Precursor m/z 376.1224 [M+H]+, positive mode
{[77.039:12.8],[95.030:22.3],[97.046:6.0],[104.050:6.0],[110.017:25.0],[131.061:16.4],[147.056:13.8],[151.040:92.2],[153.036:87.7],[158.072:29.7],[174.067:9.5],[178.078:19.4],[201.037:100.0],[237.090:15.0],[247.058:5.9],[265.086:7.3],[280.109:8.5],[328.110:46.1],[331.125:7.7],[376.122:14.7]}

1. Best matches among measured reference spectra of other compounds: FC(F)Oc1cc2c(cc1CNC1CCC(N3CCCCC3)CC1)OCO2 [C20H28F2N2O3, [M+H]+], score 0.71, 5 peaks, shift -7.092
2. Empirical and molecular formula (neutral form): C17H15F2N5O3
3. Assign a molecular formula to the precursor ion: C17H16F2N5O3+
4. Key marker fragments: 77.039 = phenyl
5. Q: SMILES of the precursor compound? COc1ccc(C(=O)Nc2cc(-n3cnnn3)ccc2C)c(OC(F)F)c1
6. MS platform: Bruker timsTOF Pro 2
7. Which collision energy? stepped 20/40/60 eV
8. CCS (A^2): 192.3
